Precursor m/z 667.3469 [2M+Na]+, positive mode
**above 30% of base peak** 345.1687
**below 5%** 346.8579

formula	C19H22N4O
fragments	345.1687 C19H22N4NaO+
instrument	Bruker timsTOF Pro 2
collision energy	20 eV
ccs	263.7
